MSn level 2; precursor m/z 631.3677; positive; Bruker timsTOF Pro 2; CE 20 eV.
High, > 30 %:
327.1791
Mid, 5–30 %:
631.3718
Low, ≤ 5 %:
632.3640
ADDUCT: [2M+Na]+
FORMULA: C16H24N4O2
RDBE: 7
